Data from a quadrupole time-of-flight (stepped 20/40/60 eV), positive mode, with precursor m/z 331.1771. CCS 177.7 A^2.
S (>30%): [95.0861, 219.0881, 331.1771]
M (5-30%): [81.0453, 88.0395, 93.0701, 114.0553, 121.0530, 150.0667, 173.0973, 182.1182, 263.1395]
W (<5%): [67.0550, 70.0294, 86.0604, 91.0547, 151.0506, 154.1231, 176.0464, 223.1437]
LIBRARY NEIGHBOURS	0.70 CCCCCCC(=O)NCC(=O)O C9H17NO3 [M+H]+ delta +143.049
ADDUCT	[M+H]+
NEUTRAL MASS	330.1692
FORMULA	C17H22N4O3
PRECURSOR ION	C17H23N4O3+
FRAGMENTS	219.0881 C10H11N4O2+; 114.0553 C5H8NO2+; 95.0861 C7H11+
GROUPS	amide, morpholine, pyrazole
SMILES	O=C(c1cc(Cn2cccn2)on1)N1CCOCC1CC1CCC1
NAME	3-(cyclobutylmethyl)-4-{5-[(1H-pyrazol-1-yl)methyl]-1,2-oxazole-3-carbonyl}morpholine
